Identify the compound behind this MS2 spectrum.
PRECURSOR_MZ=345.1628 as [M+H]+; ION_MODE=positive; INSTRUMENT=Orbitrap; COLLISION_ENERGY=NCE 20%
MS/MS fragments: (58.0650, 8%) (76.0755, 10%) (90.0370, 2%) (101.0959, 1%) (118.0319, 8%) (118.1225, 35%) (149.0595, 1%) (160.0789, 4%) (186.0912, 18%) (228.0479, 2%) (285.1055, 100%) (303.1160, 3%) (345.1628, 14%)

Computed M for [M+H]+: 345.1628 - 1.0073 = 344.1555
Considering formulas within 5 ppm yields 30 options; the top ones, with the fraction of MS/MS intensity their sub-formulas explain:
C19H24N2O2S -0.9 ppm, 100%
C10H26FN6O2PS -1.3 ppm, 99%
C11H26ClFN6OS -1.8 ppm, 99%
Going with C19H24N2O2S here - most fragments fit it, -0.9 ppm off, RDBE 9.
Candidate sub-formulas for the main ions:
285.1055 C16H17N2OS+, loss of C3H8O
186.0912 C12H12NO+, loss of C7H13NOS
118.1225 C6H16NO+, loss of C13H9NOS
118.0319 C4H8NOS+, loss of C15H17NO
76.0755 C3H10NO+, loss of C16H15NOS
Bond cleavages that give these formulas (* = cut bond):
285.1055 *CCCNC(=S)Nc1ccc(Oc2ccccc2)cc1
186.0912 *Nc1ccc(Oc2ccccc2)cc1
118.1225 *NCCCOC(C)C
118.0319 *OCCCNC(*)=S
Answer: 1-(4-phenoxyphenyl)-3-[3-(propan-2-yloxy)propyl]thiourea; C19H24N2O2S; CC(C)OCCCNC(=S)Nc1ccc(Oc2ccccc2)cc1
